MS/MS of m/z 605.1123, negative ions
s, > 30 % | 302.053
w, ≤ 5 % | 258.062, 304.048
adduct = [2M-H]-
formula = C12H17NO4S2
fragments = 302.053 C12H16NO4S2-
rdbe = 5
instrument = Bruker timsTOF Pro 2
collision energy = 20 eV
ccs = 225.2
